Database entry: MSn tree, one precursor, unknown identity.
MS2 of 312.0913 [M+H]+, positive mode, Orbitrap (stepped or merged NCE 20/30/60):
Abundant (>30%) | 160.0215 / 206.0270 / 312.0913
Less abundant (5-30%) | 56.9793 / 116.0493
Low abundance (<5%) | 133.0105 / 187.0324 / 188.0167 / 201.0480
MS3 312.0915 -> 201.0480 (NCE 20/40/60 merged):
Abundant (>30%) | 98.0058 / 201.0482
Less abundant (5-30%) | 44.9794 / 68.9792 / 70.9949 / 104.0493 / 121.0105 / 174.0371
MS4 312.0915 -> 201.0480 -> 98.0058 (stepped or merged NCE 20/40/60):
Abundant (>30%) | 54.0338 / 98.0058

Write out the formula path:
C15H14N5OS+ -(C4H5N3O)-> C11H9N2S+
{"formula": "C15H13N5OS", "smiles": "c1ccccc1-c1nc(C(=O)N2CC(n3nccn3)C2)cs1"}
